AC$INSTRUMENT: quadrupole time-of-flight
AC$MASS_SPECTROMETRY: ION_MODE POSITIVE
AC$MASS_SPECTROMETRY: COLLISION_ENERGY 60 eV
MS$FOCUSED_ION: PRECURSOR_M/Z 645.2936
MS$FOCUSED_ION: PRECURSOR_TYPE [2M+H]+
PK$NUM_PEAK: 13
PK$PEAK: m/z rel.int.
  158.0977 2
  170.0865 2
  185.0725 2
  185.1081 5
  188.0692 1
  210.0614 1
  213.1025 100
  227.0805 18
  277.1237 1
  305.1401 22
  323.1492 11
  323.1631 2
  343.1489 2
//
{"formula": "C18H18N4O2", "smiles": "Cc1cc(C)n(Cc2cccc(C(=O)Nc3cnccc3O)c2)n1"}
